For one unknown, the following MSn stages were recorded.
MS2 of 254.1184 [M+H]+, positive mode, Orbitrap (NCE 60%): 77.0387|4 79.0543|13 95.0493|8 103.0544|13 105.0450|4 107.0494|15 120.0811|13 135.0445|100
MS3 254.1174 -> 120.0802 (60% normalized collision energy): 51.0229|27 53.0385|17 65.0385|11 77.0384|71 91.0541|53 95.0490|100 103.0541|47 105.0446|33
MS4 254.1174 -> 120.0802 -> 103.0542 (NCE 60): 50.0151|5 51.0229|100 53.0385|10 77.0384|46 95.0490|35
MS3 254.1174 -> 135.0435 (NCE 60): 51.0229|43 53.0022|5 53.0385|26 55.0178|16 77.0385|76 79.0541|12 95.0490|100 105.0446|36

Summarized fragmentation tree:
C16H16NO2+ -(C8H6O2)-> C8H10N+ -(H3N)-> C8H7+
C16H16NO2+ -(C8H9N)-> C8H7O2+
- Elemental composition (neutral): C16H15NO2
- SMILES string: Cc1ccc(C2=NC(c3ccccc3)CO2)c(O)c1
